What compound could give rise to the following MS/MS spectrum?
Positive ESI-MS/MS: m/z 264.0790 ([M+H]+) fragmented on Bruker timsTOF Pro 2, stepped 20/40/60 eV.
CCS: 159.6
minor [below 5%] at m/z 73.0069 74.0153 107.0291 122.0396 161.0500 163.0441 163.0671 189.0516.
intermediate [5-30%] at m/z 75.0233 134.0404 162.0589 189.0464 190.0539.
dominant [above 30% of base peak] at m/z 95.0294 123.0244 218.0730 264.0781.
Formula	C12H10FN3O3
Smiles	O=C(O)Cn1cc(NC(=O)c2ccccc2F)cn1
